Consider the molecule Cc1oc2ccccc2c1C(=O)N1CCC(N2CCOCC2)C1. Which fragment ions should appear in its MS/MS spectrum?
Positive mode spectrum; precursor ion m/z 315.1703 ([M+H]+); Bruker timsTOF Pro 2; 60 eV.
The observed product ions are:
strong (>30%): 103.055 [C8H7+] 159.045 [C10H7O2+]
medium (5-30%): 77.040 [C6H5+] 131.050 [C9H7O+]
weak (<5%): 102.047 [C8H6+]
